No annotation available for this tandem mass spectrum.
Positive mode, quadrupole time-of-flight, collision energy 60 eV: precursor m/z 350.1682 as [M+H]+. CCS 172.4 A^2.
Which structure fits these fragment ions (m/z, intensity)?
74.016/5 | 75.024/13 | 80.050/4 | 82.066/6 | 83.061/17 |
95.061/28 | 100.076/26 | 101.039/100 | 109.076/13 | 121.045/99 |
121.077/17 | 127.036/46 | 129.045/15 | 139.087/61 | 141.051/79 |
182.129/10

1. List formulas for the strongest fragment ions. 141.051 C8H7F2+, 139.087 C7H11N2O+, 121.045 C8H6F+
2. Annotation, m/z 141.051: C8H7F2+
3. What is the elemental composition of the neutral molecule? C18H21F2N3O2
4. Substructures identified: amide, benzene ring, morpholine, pyrazole, aryl fluoride
5. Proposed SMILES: Cc1cnn(CC2CN(C(=O)CCc3cc(F)ccc3F)CCO2)c1
6. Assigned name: 3-(2,5-difluorophenyl)-1-{2-[(4-methyl-1H-pyrazol-1-yl)methyl]morpholin-4-yl}propan-1-one
